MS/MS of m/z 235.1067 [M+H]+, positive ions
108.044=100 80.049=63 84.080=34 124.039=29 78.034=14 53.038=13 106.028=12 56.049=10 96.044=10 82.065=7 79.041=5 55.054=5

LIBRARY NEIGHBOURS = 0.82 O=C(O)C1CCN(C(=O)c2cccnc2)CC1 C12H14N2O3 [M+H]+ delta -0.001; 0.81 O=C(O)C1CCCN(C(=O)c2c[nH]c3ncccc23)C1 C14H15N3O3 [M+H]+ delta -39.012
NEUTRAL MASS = 234.1004
CANDIDATE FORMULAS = C6H15N6O2P (+0.1 ppm), C10H16F2N2S (-3.4 ppm), C12H14N2O3 (-4.4 ppm); 6 CHNOPSFCl formulas within 5 ppm
FORMULA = C12H14N2O3
SMILES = O=C(O)C1CCCCN1C(=O)c1cccnc1
INSTRUMENT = Orbitrap ID-X
COLLISION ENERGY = 60% (normalized)
